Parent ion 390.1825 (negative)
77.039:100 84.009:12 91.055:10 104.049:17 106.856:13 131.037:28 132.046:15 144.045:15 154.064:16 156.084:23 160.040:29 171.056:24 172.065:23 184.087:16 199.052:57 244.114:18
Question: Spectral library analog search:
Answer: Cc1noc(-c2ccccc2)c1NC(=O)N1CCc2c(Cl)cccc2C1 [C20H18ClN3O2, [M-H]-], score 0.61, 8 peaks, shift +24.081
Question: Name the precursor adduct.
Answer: [M-H]-
Question: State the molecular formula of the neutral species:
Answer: C23H25N3O3
Question: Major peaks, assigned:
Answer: 199.052 C11H7N2O2-, 171.056 C10H7N2O-, 77.039 C6H5-
Question: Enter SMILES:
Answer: n1oc(-c2ccccc2)c(NC(=O)N(CCO)C2CCCc3ccccc32)c1C
Question: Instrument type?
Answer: Bruker timsTOF Pro 2
Question: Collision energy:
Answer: 60 eV
Question: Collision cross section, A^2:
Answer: 208.8
